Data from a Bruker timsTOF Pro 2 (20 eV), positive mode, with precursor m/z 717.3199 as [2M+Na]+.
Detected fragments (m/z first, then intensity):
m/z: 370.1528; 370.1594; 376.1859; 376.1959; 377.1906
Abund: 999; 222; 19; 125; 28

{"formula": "C18H22FN3O3"}
